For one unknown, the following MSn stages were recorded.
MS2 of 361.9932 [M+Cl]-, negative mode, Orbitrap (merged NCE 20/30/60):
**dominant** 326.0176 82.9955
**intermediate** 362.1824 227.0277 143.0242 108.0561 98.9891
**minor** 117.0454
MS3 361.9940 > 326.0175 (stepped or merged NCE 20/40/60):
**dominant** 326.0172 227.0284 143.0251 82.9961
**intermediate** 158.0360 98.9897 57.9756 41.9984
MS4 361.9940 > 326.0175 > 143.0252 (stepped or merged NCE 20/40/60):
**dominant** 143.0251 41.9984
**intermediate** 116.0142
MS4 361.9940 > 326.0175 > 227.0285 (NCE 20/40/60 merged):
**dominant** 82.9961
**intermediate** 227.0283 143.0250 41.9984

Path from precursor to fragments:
C14H9ClN5OS2- -(ClH)-> C14H8N5OS2-
1. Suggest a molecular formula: C14H9N5OS2
2. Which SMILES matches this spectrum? O=C(Nc1ccc(-c2nn3cnnc3s2)cc1)c1cccs1
